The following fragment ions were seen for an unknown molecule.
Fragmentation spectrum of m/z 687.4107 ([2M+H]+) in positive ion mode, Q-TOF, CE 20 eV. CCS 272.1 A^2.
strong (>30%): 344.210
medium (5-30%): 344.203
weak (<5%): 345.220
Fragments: 344.210 C18H26N5O2+
Formula: C18H25N5O2
Rdbe: 9
Groups: amide; pyrrolidine; pyrazole
Smiles: Cc1c(C2CN(C(=O)c3cc[nH]c3C(C)C)CC2C(N)=O)cnn1C
